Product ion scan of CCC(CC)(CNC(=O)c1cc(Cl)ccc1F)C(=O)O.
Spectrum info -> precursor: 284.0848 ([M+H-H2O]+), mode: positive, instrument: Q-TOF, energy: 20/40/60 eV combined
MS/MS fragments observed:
156.986|1.00 = C7H3ClFO+
128.991|0.34 = C6H3ClF+
256.090|0.23 = C13H16ClFNO+
174.013|0.18 = C7H6ClFNO+
108.984|0.08 = C6H2Cl+
186.013|0.07 = C8H6ClFNO+
239.009|0.04
83.086|0.03 = C6H11+
